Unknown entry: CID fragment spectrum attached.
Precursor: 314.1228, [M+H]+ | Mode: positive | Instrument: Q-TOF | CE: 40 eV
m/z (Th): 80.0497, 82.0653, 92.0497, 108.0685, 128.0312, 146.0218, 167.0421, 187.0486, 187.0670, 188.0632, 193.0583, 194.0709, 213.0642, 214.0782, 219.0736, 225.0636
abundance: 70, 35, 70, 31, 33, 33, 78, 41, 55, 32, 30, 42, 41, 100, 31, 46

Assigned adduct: [M+H]+. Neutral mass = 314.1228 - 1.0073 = 313.1155 Da.
Elemental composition C13H14F3N5O (+1.5 ppm, RDBE 8), picked from 38 formulas within 10 ppm.
Subformula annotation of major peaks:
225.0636 C11H8F3N2+, loss of C2H7N3O
213.0642 C10H8F3N2+, loss of C3H7N3O
187.0486 C8H6F3N2+, loss of C5H9N3O
82.0653 C5H8N+, loss of C8H7F3N4O
80.0497 C5H6N+, loss of C8H9F3N4O
These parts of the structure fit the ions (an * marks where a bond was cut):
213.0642 *C1CN(c2ncccc2C(F)(F)F)CC1*
187.0486 *CN(C*)c1ncccc1C(F)(F)F
80.0497 *c1cccnc1*
Note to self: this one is COC1CN(c2ncccc2C(F)(F)F)CC1c1c[nH]nn1, C13H14F3N5O.
